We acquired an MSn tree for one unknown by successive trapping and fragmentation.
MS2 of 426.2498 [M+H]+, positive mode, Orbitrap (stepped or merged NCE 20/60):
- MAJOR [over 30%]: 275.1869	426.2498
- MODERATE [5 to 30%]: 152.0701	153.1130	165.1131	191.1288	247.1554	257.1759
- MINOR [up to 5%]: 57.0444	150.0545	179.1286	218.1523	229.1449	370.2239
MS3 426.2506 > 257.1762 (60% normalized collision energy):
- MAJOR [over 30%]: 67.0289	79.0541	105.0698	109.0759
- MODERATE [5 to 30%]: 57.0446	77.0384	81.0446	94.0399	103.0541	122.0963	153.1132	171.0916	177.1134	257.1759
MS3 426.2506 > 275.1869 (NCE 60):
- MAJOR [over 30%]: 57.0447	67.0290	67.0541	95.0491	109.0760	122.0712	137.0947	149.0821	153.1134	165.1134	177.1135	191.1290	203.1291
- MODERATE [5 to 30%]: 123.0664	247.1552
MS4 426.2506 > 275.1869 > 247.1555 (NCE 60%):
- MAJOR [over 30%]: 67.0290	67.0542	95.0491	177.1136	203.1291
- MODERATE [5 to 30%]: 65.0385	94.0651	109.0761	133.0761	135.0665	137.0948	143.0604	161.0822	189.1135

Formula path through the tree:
C23H32N5O3+ -(C8H11NO3)-> C15H21N4+
C23H32N5O3+ -(C8H9NO2)-> C15H23N4O+ -(C2H4)-> C13H19N4O+
{"formula": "C23H31N5O3", "smiles": "CCCNc1cc(N2CCC(CCC(=O)Nc3ccc4c(c3)OCCO4)CC2)ncn1", "name": "N-(2,3-dihydro-1,4-benzodioxin-6-yl)-3-{1-[6-(propylamino)pyrimidin-4-yl]piperidin-4-yl}propanamide"}
